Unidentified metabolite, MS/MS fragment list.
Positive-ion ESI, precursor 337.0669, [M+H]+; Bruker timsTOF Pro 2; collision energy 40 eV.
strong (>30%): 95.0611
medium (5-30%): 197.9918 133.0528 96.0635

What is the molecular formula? C14H17BrN4O
Which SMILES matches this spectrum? N(C)(Cc1nccn1C)C(C(N)=O)c1cccc(Br)c1
Can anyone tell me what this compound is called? 2-(3-bromophenyl)-2-{methyl[(1-methyl-1H-imidazol-2-yl)methyl]amino}acetamide
